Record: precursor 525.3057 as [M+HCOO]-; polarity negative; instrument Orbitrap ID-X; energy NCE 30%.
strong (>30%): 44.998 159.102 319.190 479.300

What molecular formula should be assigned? C27H44O7. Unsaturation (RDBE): 6. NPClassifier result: Terpenoids / Steroids. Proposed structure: CC(C)(O)CCC(O)C(C)(O)C1CCC2(O)C3=CC(=O)C4CC(O)C(O)CC4(C)C3CCC12C. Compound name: 20-HYDROXYECDYSONE. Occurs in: Rhaponticum carthamoides, Ajuga reptans, Rhaponticum integrifolium, among others.
